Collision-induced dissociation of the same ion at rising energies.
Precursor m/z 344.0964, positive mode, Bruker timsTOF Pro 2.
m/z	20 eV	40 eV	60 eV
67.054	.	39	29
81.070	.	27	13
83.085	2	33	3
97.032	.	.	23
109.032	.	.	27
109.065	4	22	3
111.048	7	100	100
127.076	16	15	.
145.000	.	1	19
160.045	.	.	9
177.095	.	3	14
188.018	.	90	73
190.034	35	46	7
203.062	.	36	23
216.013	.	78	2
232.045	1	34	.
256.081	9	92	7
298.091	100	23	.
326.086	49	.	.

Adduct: [M+H]+
Fragments: 326.086 C15H17FNO4S+, 298.091 C14H17FNO3S+, 256.081 C12H15FNO2S+, 232.045 C9H11FNO3S+, 216.013 C8H7FNO3S+, 190.034 C7H9FNO2S+, 188.018 C7H7FNO2S+, 145.000 C5H4FNOS+
Formula: C15H18FNO5S
Smiles: CS(=O)(=O)c1ccc(F)c(NC(=O)CC2(C(=O)O)CCCC2)c1
Name: 1-{[(2-fluoro-5-methanesulfonylphenyl)carbamoyl]methyl}cyclopentane-1-carboxylic acid
